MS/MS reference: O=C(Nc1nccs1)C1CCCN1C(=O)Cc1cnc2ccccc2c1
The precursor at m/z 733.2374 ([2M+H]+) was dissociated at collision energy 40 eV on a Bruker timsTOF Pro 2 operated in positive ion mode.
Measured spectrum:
strong (>30%): 367.1225 [C19H19N4O2S+]
medium (5-30%): 198.0703 [C8H12N3OS+] 239.1191 [C15H15N2O+] 267.1164
